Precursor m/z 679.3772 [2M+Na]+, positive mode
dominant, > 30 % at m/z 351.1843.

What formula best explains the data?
C15H28N4O2S
Instrument:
Bruker timsTOF Pro 2
Which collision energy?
20 eV
Collision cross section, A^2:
262.8
